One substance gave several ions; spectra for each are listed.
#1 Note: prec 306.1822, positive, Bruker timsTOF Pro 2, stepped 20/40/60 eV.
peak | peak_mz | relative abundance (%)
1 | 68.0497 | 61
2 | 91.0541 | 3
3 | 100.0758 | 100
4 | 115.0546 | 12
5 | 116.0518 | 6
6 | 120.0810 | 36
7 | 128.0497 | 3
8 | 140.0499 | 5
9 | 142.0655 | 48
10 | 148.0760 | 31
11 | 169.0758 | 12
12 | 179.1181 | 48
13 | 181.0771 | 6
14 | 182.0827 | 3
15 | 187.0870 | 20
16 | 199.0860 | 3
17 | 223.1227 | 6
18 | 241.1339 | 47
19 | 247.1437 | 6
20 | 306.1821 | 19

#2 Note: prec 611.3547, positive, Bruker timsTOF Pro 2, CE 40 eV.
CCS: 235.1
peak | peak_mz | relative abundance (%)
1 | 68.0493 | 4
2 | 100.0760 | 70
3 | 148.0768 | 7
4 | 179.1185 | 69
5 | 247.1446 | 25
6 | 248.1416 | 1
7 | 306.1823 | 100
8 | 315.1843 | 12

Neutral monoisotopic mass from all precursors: 305.1749 from 306.1822 as [M+H]+; 305.1737 from 611.3547 as [2M+H]+.
{"formula": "C16H23N3O3", "fragments": "from the [M+H]+ precursor, 241.1339 C15H17N2O+; 179.1181 C10H15N2O+; 142.0655 C10H8N+; 100.0758 C5H10NO+; 68.0497 C4H6N+", "smiles": "CNC(=O)c1ccc(CN(C)C(=O)C2CC(OC)CN2)cc1"}
